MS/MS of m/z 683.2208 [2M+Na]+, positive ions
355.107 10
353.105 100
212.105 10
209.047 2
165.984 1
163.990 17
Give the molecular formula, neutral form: C16H18N4O2S. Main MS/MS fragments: 212.105 C12H15NNaO+, 163.990 C4H3N3NaOS+. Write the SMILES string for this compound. c12ccccc1oc(C(C)N(CC)C(=O)Nc1nnc(C)s1)c2. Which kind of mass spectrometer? Bruker timsTOF Pro 2. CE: 20/40/60 eV combined. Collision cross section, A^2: 259.5.
